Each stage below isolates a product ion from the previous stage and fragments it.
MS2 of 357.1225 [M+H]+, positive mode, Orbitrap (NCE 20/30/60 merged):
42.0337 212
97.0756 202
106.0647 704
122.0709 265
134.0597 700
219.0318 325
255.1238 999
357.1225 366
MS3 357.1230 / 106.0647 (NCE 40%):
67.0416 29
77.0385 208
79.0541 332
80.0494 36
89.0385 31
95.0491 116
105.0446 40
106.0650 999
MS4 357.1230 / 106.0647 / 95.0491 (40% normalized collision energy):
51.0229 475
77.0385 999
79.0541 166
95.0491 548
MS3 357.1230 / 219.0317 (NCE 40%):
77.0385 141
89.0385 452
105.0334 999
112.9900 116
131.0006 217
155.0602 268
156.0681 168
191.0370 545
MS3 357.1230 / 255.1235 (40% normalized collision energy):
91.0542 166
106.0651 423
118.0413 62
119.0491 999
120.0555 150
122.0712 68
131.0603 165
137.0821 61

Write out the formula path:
C17H18ClN6O+, minus C10H10ClN5O gives C7H8N+
C17H18ClN6O+, minus C6H10N4 gives C11H8ClN2O+
C17H18ClN6O+, minus C3H3ClN2 gives C14H15N4O+
Question: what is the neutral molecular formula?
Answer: C17H17ClN6O
Question: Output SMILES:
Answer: Cc1nn(C)cc1C=NNC(=O)c1ccc(Cn2cc(Cl)cn2)cc1
